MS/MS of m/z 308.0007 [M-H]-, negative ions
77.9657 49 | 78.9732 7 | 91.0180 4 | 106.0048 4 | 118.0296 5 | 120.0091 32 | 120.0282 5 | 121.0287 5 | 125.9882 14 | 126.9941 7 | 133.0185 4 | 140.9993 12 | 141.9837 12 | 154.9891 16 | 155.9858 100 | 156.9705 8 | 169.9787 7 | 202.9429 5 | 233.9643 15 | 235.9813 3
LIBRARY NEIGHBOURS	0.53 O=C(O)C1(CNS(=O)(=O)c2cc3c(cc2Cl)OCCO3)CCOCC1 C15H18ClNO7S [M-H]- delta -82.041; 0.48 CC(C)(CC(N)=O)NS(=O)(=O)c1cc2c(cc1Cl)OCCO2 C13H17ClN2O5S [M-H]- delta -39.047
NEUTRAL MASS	309.0074
CANDIDATE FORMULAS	C10H12ClNO6S (+1.9 ppm), C8H14ClF2NO3S2 (+2.6 ppm), C6H11ClF3N5S2 (-5.4 ppm), C14H4ClN5O2 (+8.5 ppm); 71 CHNOPSFCl formulas within 10 ppm
FORMULA	C10H12ClNO6S
PRECURSOR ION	C10H11ClNO6S-
SMILES	c1(OC)cc(OC)c(S(=O)(=O)NCC(=O)O)cc1Cl
NAME	2-(5-chloro-2,4-dimethoxybenzenesulfonamido)acetic acid
INSTRUMENT	Bruker timsTOF Pro 2
COLLISION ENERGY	60 eV
CCS	163.9
